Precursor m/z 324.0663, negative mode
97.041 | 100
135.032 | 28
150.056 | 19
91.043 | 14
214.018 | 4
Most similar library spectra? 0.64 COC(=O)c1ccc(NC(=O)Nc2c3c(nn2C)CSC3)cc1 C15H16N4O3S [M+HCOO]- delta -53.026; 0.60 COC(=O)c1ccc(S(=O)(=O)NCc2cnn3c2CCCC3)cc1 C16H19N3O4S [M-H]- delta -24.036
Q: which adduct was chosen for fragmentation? [M-H]-
Determine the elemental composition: C13H15N3O5S
2D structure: COC(=O)c1ccc(S(=O)(=O)NCCc2nc(C)no2)cc1
Instrument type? Bruker timsTOF Pro 2
Collision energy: 40 eV
Collision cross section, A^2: 178.9
